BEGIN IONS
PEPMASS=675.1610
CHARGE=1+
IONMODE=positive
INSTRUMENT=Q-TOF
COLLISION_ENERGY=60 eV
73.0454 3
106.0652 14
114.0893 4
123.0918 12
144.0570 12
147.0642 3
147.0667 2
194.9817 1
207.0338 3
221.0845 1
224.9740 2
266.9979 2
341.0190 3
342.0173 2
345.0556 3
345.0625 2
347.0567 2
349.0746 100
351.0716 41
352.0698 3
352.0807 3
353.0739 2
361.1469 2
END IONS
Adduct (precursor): [2M+Na]+
Deduce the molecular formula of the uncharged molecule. C15H19ClN2O2S
Q: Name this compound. 7-[2-(5-chlorothiophen-2-yl)propanoyl]-2,7-diazaspiro[4.5]decan-3-one
2D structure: C1CCC2(CNC(=O)C2)CN1C(=O)C(C)c1ccc(Cl)s1
